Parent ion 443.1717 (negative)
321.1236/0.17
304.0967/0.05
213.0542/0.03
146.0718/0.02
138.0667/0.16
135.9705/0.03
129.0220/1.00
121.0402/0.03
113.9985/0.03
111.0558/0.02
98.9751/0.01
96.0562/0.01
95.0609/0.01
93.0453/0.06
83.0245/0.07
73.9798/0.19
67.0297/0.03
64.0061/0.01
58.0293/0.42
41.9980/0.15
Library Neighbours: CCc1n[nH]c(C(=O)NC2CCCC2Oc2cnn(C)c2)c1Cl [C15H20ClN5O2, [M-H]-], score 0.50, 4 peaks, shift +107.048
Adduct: [M-H]-
Neutral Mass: 444.1789
Formula: C20H25ClN8O2
Diagnostic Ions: 41.9980 = cyanate
Smiles: CCc1n[nH]c(C(=O)N2CC(NC(=O)CCc3cn[nH]c3)C(c3cnn(C)c3)C2)c1Cl
Instrument: Orbitrap ID-X
Collision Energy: 60% (normalized)
